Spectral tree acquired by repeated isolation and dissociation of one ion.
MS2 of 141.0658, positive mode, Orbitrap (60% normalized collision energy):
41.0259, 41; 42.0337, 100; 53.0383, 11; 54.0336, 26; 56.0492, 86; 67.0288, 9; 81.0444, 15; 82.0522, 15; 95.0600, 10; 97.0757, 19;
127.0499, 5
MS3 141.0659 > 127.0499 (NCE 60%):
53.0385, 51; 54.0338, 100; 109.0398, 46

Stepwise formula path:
C6H9N2O2+ -(CH2)-> C5H7N2O2+
Precursor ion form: [M+H]+. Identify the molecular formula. C6H8N2O2. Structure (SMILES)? Cc1cc(C(=O)O)n(C)n1. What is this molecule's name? 1,3-Dimethyl-1H-pyrazole-5-carboxylic acid.
